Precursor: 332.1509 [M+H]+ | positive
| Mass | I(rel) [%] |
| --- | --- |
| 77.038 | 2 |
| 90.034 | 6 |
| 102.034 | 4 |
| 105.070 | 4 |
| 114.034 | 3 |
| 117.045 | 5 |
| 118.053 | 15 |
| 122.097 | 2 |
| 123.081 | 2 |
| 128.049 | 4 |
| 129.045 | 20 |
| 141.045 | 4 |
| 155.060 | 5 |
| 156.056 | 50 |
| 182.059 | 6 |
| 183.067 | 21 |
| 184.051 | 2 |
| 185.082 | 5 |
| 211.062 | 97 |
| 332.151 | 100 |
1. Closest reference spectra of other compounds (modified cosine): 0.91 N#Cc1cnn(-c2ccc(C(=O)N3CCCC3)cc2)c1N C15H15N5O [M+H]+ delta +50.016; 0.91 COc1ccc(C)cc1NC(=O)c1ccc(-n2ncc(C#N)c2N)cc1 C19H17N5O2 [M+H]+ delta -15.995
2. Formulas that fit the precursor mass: C19H17N5O (+0.9 ppm), C16H23F2NO2S (+5.6 ppm), C10H25N3O7S (+7.0 ppm), C13H22ClN5O3 (+7.6 ppm), C11H18FN7O4 (+9.6 ppm); 42 CHNOPSFCl formulas within 10 ppm
3. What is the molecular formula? C19H17N5O
4. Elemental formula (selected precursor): C19H18N5O+
5. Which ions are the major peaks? 211.062 C11H7N4O+; 183.067 C10H7N4+; 156.056 C9H6N3+
6. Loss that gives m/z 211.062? C8H11N
7. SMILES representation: Cc1cc(C)cc(NC(=O)c2ccc(-n3ncc(C#N)c3N)cc2)c1
8. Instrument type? Bruker timsTOF Pro 2
9. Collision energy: 20/40/60 eV combined
10. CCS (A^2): 192.5
